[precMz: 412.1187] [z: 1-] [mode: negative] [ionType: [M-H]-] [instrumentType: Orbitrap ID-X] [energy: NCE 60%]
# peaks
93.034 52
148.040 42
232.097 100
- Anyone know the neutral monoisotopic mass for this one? 413.1255
- Based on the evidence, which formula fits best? C20H20ClN5O3
- Major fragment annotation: 148.040 C8H6NO2-
- Substance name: N-[(2H-1,3-BENZODIOXOL-5-YL)METHYL]-1-{8-CHLORO-[1,2,4]TRIAZOLO[4,3-A]PYRIDIN-3-YL}PIPERIDINE-3-CARBOXAMIDE
- Structure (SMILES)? O=C(NCc1ccc2c(c1)OCO2)C1CCCN(c2nnc3c(Cl)cccn23)C1
